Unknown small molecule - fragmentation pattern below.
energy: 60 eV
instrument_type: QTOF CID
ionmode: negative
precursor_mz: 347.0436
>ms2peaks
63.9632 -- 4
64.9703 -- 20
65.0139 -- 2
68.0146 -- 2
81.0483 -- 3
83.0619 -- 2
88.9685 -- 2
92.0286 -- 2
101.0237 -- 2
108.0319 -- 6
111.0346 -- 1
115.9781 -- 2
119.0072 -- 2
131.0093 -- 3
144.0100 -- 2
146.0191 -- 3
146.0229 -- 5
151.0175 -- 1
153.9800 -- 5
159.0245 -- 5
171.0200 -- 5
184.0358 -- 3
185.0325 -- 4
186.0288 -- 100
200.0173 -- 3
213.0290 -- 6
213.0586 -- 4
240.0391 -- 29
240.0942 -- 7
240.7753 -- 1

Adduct [M-H]- -> M = 347.0436 + 1.0073 = 348.0509 Da
formula_candidates=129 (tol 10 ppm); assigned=C12H11F3N4O3S; error=+1.4 ppm; rdbe=8
Annotated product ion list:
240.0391 C10H5F3N3O-, loss of C2H5NO2S
213.0290 C9H4F3N2O-, loss of C3H6N2O2S
186.0288 C7H3F3N3-, loss of C5H7NO3S
146.0229 C6H3F3N-, loss of C6H7N3O3S
108.0319 C5H4N2O-, loss of C7H6F3N2O2S
64.9703 HO2S-, loss of C12H9F3N4O
63.9632 O2S-, loss of C12H10F3N4O
So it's CN1CCC(c2nc(-c3ccnc(C(F)(F)F)c3)no2)S1(=O)=O, which fits C12H11F3N4O3S.
